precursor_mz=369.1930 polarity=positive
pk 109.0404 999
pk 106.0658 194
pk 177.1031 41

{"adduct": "[M+H]+", "candidate_formulas": "C20H24N4O3 (+2.4 ppm), C18H21FN8 (-4.3 ppm), C20H27ClF2N2 (+7.2 ppm), C18H34Cl2O3 (-7.5 ppm), C10H25ClF4N8 (+8.3 ppm); 58 CHNOPSFCl formulas within 10 ppm", "formula": "C20H24N4O3", "smiles": "Cc1c(C(=O)Nc2ccc(CN3CCOC3=O)cc2)cnn1C1CCCC1", "instrument": "Bruker timsTOF Pro 2", "collision_energy": "60 eV", "ccs": "184.4"}
